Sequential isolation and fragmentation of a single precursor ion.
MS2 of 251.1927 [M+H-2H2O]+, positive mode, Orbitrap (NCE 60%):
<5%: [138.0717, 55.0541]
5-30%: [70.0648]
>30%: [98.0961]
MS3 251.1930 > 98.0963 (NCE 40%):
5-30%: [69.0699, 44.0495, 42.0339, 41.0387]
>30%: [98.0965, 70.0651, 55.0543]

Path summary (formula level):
C13H24BN2O2+ -(C7H12BNO2)-> C6H12N+
Q: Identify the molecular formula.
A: C13H27BN2O4
Q: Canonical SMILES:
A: NC(CCCCB(O)O)(CCN1CCCCC1)C(=O)O
Q: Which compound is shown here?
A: Arginase inhibitor 1
